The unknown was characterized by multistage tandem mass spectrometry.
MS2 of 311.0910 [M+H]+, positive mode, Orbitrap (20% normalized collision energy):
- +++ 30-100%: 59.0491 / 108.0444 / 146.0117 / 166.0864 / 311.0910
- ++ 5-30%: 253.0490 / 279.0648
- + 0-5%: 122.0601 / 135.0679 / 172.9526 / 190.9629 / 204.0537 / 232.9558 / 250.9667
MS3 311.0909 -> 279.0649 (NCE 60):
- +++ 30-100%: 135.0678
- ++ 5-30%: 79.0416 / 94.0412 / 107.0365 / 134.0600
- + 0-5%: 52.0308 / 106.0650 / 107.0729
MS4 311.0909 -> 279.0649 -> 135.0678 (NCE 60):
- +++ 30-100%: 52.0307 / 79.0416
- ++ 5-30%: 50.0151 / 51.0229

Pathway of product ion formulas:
C13H16ClN4O3+ -(CH4O)-> C12H12ClN4O2+
FORMULA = C13H15ClN4O3
SMILES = COCCOc1ccc(CNc2cn[nH]c(=O)c2Cl)cn1
